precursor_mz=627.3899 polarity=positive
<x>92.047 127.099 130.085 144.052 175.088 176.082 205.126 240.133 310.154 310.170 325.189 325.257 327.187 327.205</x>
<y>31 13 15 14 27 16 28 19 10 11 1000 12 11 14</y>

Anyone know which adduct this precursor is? [2M+Na]+. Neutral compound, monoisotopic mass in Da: 302.1994. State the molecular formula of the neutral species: C18H26N2O2. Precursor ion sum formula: C36H52N4NaO4+. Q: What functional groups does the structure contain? amide, tertiary amine, benzene ring, pyrrolidine. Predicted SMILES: Cc1cccc(C)c1OCCN1CCCC1C(=O)NC1CC1. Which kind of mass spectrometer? Bruker timsTOF Pro 2. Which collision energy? 60 eV. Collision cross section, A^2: 236.1.
